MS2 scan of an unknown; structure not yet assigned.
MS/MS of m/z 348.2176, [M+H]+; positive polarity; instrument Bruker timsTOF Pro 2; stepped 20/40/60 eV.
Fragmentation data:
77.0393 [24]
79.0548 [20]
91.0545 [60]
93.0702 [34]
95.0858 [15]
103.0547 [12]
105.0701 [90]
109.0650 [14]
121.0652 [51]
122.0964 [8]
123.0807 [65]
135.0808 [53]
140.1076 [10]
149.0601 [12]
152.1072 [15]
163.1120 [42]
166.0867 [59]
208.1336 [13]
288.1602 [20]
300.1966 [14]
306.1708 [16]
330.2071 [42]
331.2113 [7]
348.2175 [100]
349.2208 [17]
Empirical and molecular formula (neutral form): C20H29NO4. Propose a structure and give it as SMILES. OC1CC(NC(=O)COc2cc(C)ccc2C(C)C)C12CCOCC2.
